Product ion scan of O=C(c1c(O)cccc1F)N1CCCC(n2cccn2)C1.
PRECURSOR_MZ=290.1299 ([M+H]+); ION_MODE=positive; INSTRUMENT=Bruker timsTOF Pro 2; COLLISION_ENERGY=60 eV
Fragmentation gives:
(83.030 32);(84.081 100);(111.024 7);(139.020 54)
